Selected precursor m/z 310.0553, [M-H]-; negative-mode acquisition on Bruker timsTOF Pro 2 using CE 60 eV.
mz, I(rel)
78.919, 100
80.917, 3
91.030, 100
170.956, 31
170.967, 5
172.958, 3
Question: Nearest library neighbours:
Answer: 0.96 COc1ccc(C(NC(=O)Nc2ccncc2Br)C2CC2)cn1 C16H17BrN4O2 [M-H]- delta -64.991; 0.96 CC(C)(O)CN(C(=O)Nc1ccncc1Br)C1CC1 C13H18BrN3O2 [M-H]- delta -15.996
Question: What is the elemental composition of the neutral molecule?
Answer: C13H18BrN3O
Question: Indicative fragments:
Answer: 78.919 = bromide
Question: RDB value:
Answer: 6
Question: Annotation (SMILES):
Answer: C1CCC(NC(=O)Nc2ccncc2Br)C1(C)C
